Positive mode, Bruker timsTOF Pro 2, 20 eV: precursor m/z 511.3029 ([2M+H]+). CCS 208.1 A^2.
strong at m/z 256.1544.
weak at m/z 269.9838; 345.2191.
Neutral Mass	255.1471
Formula	C13H21NO4
Fragments	256.1544 C13H22NO4+
